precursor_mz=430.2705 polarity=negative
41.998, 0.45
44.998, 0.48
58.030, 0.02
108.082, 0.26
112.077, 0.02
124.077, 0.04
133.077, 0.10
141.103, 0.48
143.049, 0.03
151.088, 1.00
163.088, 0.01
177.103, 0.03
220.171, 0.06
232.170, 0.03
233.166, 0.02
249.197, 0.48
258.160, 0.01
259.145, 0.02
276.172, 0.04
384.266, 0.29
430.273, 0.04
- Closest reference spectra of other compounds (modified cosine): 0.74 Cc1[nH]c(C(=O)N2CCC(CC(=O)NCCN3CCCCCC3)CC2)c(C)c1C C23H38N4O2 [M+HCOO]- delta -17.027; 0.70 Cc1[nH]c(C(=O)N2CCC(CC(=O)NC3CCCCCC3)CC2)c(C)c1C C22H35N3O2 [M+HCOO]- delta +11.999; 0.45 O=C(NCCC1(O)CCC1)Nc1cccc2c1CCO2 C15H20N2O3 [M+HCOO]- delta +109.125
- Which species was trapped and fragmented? [M+HCOO]-
- How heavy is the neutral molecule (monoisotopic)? 385.2729
- Chemical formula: C23H35N3O2
- Peak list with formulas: 384.266 C23H34N3O2-; 249.197 C15H25N2O-; 220.171 C14H22NO-; 151.088 C8H11N2O-; 141.103 C7H13N2O-; 133.077 C8H9N2-; 108.082 C7H10N-; 41.998 CNO-
- Losses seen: CH2O2 (formic acid from the adduct) to 384.266
- Give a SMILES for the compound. Cc1[nH]c(C(=O)N2CCC(CC(=O)NCCC3=CCCCC3)CC2)c(C)c1C
- Common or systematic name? N-[2-(CYCLOHEX-1-EN-1-YL)ETHYL]-2-[1-(3,4,5-TRIMETHYL-1H-PYRROLE-2-CARBONYL)PIPERIDIN-4-YL]ACETAMIDE
- Which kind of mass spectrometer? Orbitrap ID-X, MSn scans merged into one pseudo-MS2
- Collision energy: stepped or merged NCE 15/20/40/60
